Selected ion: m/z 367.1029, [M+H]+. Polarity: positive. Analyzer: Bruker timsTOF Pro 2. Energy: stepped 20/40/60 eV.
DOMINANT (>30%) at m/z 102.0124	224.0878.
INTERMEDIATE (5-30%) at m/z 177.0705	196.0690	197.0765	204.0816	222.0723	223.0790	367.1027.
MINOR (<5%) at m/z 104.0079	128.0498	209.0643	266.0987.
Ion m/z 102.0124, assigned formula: C2H4N3S+. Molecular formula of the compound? C19H15FN4OS. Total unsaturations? 14. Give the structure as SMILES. O=C(CCc1c(-c2ccccc2)[nH]c2ccc(F)cc12)Nc1nncs1.
